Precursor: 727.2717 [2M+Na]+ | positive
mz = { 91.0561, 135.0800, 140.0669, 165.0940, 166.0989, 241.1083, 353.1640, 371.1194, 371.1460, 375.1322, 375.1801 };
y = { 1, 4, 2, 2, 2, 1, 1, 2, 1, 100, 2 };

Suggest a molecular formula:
C20H20N2O4
Fragmentation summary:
375.1322 C20H20N2NaO4+; 135.0800 C9H11O+
Detected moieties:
amide; alcohol; methoxy; benzene ring; pyridine
2D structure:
COc1ccc(C(CCO)NC(=O)c2c[nH]c(=O)c3ccccc23)cc1
Instrument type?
Bruker timsTOF Pro 2
Energy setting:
stepped 20/40/60 eV
CCS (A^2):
266.3
